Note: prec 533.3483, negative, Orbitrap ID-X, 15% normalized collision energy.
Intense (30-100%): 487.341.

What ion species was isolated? [M+HCOO]-. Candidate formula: C30H48O5. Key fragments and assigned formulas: 487.341 C30H47O5-. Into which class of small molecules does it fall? Lipids and lipid-like molecules > Prenol lipids > Triterpenoids. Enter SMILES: CC1(C)CCC2(C(=O)O)CCC3(C)C(=CCC4C5(C)CCC(O)C(C)(CO)C5C(O)CC43C)C2C1. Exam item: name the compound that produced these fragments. Uncargenin C.
